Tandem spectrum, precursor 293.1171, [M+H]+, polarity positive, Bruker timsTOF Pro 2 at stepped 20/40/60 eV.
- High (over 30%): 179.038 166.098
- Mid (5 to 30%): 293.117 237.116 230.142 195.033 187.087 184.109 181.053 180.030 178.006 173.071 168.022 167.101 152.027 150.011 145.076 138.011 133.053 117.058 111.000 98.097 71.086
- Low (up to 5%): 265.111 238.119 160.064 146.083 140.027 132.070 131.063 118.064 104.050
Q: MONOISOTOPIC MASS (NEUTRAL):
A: 292.1091
Q: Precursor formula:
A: C14H18ClN4O+
Q: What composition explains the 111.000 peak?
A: C6H4Cl+
Q: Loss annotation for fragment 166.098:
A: C6H6ClN
Q: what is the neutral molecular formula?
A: C14H17ClN4O
Q: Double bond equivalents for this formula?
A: 8
Q: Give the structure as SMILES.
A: C(CC(C)C)n1cc(C(=O)Nc2ccccc2Cl)nn1
